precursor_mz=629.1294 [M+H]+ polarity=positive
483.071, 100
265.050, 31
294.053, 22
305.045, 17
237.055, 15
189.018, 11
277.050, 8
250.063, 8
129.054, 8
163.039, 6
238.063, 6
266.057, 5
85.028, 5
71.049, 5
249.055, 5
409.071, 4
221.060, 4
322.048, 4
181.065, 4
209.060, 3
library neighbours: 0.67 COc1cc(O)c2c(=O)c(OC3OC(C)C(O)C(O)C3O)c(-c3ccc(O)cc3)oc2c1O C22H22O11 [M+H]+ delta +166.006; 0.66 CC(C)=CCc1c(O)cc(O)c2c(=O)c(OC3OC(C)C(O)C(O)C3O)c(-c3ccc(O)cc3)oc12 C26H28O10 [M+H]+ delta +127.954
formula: C33H24O13
fragments: 483.071 C27H15O9+; 305.045 C18H9O5+; 294.053 C17H10O5+
groups: phenol, alcohol, glycoside, benzene ring
name: Edgeworoside A
smiles: CC1OC(Oc2ccc3ccc(=O)oc3c2-c2c(O)ccc3cc(Oc4ccc5ccc(=O)oc5c4)c(=O)oc23)C(O)C(O)C1O
main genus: Edgeworthia
instrument: Orbitrap ID-X
collision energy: merged NCE 15/20/60
